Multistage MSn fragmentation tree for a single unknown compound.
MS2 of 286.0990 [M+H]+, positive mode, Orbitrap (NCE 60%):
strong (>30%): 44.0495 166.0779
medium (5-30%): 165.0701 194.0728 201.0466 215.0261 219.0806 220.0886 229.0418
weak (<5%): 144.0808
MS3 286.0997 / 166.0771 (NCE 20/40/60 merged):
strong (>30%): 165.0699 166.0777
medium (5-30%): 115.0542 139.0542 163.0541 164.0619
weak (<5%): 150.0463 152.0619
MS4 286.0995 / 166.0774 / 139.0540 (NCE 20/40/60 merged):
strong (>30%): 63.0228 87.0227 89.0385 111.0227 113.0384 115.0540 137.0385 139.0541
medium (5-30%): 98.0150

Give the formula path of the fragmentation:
C17H17ClNO+, minus C4H7ClNO gives C13H10+, minus C2H3 gives C11H7+
1. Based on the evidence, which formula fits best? C17H16ClNO
2. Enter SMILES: CN1CC2c3ccccc3Oc3ccc(Cl)cc3C2C1
3. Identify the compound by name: Asenapine
